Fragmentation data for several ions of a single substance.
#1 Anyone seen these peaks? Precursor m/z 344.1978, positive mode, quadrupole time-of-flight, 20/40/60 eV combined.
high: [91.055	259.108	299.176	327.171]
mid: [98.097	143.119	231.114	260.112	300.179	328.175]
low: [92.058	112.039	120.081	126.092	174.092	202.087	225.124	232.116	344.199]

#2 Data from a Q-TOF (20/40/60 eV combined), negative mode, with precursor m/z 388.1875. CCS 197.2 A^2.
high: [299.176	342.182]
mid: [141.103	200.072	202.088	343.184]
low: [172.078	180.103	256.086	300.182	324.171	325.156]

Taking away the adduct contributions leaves 343.1905 from 344.1978 as [M+H]+; 343.1893 from 388.1875 as [M+HCOO]-.
Molecular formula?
C19H25N3O3
Annotated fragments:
from the [M+H]+ precursor, 327.171 C19H23N2O3+, 299.176 C18H23N2O2+, 259.108 C14H15N2O3+, 231.114 C13H15N2O2+, 91.055 C7H7+
Molecular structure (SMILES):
NC(=O)CN(C(=O)C1CC(=O)N(Cc2ccccc2)C1)C1CCCC1
